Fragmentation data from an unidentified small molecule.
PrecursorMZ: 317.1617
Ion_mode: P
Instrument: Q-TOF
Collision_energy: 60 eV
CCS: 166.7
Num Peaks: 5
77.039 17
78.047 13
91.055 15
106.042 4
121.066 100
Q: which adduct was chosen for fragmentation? [M+H]+
Which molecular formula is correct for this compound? C16H20N4O3
Tentative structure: COc1ccc(CN2CCCN(c3nnc(C)o3)CC2=O)cc1
